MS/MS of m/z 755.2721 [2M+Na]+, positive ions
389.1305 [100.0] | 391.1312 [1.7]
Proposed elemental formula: C18H23FN2O3S
Assigned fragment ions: 389.1305 C18H23FN2NaO3S+
Instrument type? Bruker timsTOF Pro 2
Which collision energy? 40 eV
CCS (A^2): 267.4
